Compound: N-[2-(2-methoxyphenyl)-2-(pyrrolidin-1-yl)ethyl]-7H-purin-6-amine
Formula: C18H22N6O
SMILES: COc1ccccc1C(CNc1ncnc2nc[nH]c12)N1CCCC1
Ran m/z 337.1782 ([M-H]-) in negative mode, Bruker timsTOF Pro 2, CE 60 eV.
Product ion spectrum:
# Big peaks (over 30%)
146.0467 [C6H4N5-], 133.0392, 119.0358 [C5H3N4-], 118.0281, 117.0202 [C5HN4-]
# Mid-size peaks (5 to 30%)
134.0469 [C5H4N5-], 132.0310 [C5H2N5-], 107.0368, 106.0277, 90.0104
# Small peaks (up to 5%)
148.0610 [C6H6N5-], 144.0312, 92.0265
